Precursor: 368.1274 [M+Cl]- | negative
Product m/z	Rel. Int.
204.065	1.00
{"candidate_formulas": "C9H25FN5O5P (+0.8 ppm), C18H23NO5 (+1.1 ppm), C16H25F2NO2S (+1.8 ppm); 18 CHNOPSFCl formulas within 5 ppm", "formula": "C18H23NO5", "class": "Anilides", "smiles": "COc1ccc(NC(=O)C2CC(=O)OC23CCOC(C)(C)C3)cc1", "instrument": "Orbitrap ID-X", "collision_energy": "NCE 15%"}
